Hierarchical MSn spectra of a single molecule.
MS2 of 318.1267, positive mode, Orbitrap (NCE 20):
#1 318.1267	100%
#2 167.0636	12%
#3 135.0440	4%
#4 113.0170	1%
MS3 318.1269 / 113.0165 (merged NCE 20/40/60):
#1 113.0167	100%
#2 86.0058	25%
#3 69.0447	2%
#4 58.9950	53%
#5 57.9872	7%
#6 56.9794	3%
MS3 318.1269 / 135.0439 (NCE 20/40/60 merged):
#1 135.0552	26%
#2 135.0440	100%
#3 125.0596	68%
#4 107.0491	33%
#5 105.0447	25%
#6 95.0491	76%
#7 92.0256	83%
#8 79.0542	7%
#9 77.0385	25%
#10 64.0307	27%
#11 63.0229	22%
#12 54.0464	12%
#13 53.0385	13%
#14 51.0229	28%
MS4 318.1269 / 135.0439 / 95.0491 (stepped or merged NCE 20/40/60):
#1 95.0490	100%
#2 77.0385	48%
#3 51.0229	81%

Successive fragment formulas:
C16H20N3O2S+, minus C12H15NO2 gives C4H5N2S+
C16H20N3O2S+, minus C8H13N3S gives C8H7O2+, minus C2O gives C6H7O+
How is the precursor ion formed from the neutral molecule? [M+H]+. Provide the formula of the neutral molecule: C16H19N3O2S. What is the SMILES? COc1cccc(C(=O)NCC2CCCN2c2nccs2)c1.
